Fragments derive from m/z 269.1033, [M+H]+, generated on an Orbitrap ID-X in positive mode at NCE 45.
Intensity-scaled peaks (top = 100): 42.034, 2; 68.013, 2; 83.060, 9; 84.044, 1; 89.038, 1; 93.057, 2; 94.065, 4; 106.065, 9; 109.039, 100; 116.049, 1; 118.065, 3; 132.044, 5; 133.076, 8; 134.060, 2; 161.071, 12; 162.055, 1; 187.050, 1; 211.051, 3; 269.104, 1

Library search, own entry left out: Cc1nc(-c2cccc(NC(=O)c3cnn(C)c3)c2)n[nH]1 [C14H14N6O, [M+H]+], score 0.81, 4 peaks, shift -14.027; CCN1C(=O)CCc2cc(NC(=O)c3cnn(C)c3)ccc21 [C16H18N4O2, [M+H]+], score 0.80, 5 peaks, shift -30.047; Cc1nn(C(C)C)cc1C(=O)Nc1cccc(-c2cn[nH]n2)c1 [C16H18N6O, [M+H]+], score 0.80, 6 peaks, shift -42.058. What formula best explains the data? C14H12N4O2. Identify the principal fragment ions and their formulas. 161.071 C9H9N2O+, 133.076 C8H9N2+, 109.039 C5H5N2O+, 94.065 C6H8N+, 83.060 C4H7N2+. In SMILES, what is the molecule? Cc1[nH]ncc1C(=O)Nc1cccc(-c2cnco2)c1.
